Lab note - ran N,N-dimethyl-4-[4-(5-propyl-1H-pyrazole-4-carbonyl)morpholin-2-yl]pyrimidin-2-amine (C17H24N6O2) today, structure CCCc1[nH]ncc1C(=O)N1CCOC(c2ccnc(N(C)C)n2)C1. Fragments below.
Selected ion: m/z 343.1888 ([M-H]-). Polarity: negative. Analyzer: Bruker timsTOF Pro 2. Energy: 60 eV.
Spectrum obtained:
(105.0341 0.18),(108.0333 0.26),(109.0766 1.00),(121.0412 0.33),(134.0731 0.90),(148.0890 0.65),(163.0988 0.09),(177.1164 0.15)
